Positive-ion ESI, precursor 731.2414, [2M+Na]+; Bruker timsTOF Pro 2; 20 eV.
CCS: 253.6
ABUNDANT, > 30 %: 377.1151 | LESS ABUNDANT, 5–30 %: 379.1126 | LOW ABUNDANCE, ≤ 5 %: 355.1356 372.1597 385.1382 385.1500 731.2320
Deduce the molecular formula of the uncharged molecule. C16H22N2O5S
